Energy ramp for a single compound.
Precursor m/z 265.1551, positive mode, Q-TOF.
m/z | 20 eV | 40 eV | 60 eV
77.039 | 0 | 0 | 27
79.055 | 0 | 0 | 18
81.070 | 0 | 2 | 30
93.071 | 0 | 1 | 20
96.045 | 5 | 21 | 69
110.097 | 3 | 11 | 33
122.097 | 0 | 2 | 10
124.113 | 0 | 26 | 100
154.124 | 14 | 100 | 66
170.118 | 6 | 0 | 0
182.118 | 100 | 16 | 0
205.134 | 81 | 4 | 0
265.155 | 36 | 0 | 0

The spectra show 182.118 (C10H16NO2+) as the strongest signal at low energy, with 124.113 (C8H14N+) taking its place at high energy.
adduct: [M+H]+
fragments: 205.134 C12H17N2O+, 182.118 C10H16NO2+, 154.124 C9H16NO+, 124.113 C8H14N+, 122.097 C8H12N+, 110.097 C7H12N+, 96.045 C5H6NO+, 93.071 C7H9+
formula: C14H20N2O3
smiles: COC(=O)C1C2CCCC2CN1Cc1ncc(C)o1
